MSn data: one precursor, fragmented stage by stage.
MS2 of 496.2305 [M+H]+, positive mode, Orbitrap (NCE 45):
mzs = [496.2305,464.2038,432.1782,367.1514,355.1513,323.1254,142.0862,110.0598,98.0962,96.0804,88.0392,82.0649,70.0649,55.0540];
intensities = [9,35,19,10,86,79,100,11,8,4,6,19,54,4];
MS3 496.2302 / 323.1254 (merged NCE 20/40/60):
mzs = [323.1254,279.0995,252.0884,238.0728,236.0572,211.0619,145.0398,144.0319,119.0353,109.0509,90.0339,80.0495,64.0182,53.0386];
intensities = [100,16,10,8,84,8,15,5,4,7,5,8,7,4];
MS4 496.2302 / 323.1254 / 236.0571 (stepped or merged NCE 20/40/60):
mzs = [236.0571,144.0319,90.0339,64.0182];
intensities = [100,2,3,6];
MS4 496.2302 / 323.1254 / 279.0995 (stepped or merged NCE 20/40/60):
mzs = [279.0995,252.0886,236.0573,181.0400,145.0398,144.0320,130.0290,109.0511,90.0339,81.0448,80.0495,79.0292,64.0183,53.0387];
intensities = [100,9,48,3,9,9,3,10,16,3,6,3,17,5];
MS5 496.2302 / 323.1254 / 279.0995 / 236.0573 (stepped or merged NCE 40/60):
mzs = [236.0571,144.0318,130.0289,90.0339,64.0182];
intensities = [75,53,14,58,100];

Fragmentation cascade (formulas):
C24H30N7O5+, minus C8H15NO3 gives C16H15N6O2+, minus C4H9NO gives C12H6N5O+
C24H30N7O5+, minus C8H15NO3 gives C16H15N6O2+, minus C2H4O gives C14H11N6O+, minus C2H5N gives C12H6N5O+
Q: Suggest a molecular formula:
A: C24H29N7O5
Q: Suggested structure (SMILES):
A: COC(=O)Nc1ccc(-c2nc(N3CCOCC3)c3cnn(C4CCN(C(=O)OC)CC4)c3n2)cc1
